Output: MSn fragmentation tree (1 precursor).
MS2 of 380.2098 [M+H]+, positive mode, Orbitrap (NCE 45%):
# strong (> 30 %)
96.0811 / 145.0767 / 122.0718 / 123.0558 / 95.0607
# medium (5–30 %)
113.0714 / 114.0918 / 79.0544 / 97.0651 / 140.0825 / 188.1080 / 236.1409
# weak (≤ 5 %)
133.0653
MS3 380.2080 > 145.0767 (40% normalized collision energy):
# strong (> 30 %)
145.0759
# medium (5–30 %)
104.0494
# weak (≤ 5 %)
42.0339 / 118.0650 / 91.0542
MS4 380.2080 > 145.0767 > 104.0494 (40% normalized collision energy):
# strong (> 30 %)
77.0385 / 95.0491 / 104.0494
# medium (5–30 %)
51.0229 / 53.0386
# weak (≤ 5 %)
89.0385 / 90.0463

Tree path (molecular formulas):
C21H26N5O2+ -(C12H17N3O2)-> C9H9N2+ -(C2H3N)-> C7H6N+
Q: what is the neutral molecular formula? C21H25N5O2. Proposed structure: Cc1cc(CC(=O)NC2CC(Cn3ccnc3-c3ccccc3)CC2O)n[nH]1.
